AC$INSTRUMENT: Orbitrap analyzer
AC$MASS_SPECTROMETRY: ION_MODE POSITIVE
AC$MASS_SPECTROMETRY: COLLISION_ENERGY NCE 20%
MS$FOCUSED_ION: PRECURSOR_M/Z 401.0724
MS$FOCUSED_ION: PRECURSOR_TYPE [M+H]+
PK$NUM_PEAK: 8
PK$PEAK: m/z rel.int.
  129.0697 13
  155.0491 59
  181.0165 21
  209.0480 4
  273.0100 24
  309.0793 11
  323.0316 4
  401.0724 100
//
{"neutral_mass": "400.0648", "candidate_formulas": "C20H17ClN2O3S (+0.7 ppm), C15H20ClF3N2OS2 (-1.6 ppm), C19H19Cl2FO4 (+1.7 ppm), C23H13ClF4 (+2.3 ppm), C14H21FO8S2 (-2.7 ppm); 121 CHNOPSFCl formulas within 5 ppm", "formula": "C20H17ClN2O3S", "groups": "amide, aniline nitrogen, sulfonamide, benzene ring, aryl chloride", "smiles": "O=C(Nc1ccc(Cl)c(N2CCCS2(=O)=O)c1)c1cccc2ccccc12"}
